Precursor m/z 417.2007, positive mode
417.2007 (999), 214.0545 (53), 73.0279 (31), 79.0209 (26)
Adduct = [M+Na]+
Candidate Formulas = C21H26N6O2 (-0.6 ppm), C10H29ClF2N10O2 (-4.2 ppm), C14H31FN8S2 (+4.5 ppm); 38 CHNOPSFCl formulas within 5 ppm
Formula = C21H26N6O2
Precursor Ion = C21H26N6NaO2+
Smiles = O=C(CCC(=O)N1CCC(c2ccccc2)=N1)N1CCCC(Cn2ccnn2)C1
Instrument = Orbitrap ID-X
Collision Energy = NCE 20%
